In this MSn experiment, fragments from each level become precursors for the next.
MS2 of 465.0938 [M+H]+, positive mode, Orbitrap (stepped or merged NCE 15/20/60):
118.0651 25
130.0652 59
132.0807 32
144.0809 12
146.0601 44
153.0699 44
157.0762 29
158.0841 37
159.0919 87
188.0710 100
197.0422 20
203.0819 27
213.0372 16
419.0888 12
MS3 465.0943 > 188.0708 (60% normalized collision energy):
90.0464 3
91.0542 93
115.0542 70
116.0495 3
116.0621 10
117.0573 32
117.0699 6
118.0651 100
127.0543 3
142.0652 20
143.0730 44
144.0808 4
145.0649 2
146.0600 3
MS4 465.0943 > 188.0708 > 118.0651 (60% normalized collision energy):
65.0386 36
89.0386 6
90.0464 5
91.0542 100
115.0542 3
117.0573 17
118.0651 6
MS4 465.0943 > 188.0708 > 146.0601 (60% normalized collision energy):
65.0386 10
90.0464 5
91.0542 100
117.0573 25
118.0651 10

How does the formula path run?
C24H21N2O4S2+ -(C13H11NO2S2)-> C11H10NO2+ -(C3H2O2)-> C8H8N+
C24H21N2O4S2+ -(C13H11NO2S2)-> C11H10NO2+ -(C2H2O)-> C9H8NO+
Q: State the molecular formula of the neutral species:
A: C24H20N2O4S2
Q: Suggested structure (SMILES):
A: Cc1ccc(C#Cc2ccc(S(=O)(=O)NC(Cc3c[nH]c4ccccc34)C(=O)O)s2)cc1
